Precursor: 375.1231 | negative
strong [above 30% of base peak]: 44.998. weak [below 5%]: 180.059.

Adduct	[M+HCOO]-
Neutral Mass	330.1247
Formula	C17H19ClN4O
Rdbe	10
Smiles	CC1(C)CN(C(=O)C2CCc3nncn3C2)c2cccc(Cl)c21
Instrument	Orbitrap ID-X
Collision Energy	60% (normalized)
